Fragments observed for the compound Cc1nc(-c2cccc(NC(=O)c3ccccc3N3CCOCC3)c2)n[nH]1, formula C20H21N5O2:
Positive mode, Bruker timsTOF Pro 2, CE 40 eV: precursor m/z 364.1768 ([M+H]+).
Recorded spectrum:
73.029 4
77.039 4 C6H5+
91.055 8
105.034 28 C7H5O+
115.055 8 C9H7+
117.058 10 C8H7N+
117.070 11 C9H9+
118.066 11 C8H8N+
128.051 5 C9H6N+
132.045 6 C8H6NO+
132.081 36 C9H10N+
134.060 4 C8H8NO+
134.097 5 C9H12N+
143.073 7 C10H9N+
144.081 100 C10H10N+
146.060 31 C9H8NO+
160.076 59 C10H10NO+
162.092 4 C10H12NO+
172.076 15 C11H10NO+
190.086 42 C11H12NO2+
